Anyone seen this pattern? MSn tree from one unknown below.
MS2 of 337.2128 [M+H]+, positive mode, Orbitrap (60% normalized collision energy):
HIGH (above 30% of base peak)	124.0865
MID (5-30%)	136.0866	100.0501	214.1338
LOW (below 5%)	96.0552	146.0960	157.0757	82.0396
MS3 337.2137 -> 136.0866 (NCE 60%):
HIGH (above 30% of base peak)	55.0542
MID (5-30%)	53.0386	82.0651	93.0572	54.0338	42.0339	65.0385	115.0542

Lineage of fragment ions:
C19H25N6+ -(C12H15N3)-> C7H10N3+
FORMULA: C19H24N6
SMILES: c1cc(C)cc(-n2ncc(NCc3nnc4n3CCCC4)c2C)c1C
